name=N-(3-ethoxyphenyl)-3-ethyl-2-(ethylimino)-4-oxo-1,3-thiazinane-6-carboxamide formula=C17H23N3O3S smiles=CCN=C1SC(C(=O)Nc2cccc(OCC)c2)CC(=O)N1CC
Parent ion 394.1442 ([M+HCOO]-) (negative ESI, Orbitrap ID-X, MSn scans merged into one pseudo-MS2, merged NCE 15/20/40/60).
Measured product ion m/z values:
44.9977 46
57.9756 24 CNS-
58.9960 48 C2H3S-
86.9909 74 C3H3OS-
98.0605 70 C5H8NO-
107.0370 37 C6H5NO-
131.0645 999 C5H11N2S-
136.0763 70 C8H10NO-
250.0537 688 C12H12NO3S-
348.1378 449 C17H22N3O3S-
